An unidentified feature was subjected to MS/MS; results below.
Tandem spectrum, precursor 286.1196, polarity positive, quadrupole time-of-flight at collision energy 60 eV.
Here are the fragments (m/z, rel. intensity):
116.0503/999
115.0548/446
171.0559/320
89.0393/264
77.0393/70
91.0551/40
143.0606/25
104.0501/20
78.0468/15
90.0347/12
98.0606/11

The [M+H]+ assignment implies a neutral mass of 286.1196 - 1.0073 = 285.1123 Da.
Note: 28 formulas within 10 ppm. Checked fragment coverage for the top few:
C15H15N3O3 +3.4 ppm, 100%
C13H12FN7 -5.3 ppm, 85%
C9H16N7O2P +7.1 ppm, 100%
C8H12FN9O2 +8.9 ppm, 100%
C10H13F2N7O -9.3 ppm, 86%
Parsimony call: C15H15N3O3 (+3.4 ppm, RDBE 10) beats C9H16N7O2P, which covers the fragments equally but needs more heteroatom kinds.
Annotated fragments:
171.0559 C10H7N2O+, loss of C5H9NO2
77.0393 C6H5+, loss of C9H11N3O3; phenyl
Structural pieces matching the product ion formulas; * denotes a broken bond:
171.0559 *C(=O)c1cc(-c2ccccc2)[nH]n1
77.0393 *c1ccccc1
What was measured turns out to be O=C(O)C1CCN(C(=O)c2cc(-c3ccccc3)[nH]n2)C1, i.e. C15H15N3O3.
